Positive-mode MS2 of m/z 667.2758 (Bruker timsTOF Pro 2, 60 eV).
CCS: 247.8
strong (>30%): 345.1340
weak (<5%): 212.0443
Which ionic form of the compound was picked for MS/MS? [2M+Na]+. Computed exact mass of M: 322.1430. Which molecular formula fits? C18H18N4O2. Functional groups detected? amide, nitrile, benzene ring. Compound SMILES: c1(=O)c(C#N)c(C)c(C)nn1CC(=O)N1CCCc2ccccc21. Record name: 5,6-dimethyl-3-oxo-2-[2-oxo-2-(1,2,3,4-tetrahydroquinolin-1-yl)ethyl]-2,3-dihydropyridazine-4-carbonitrile.
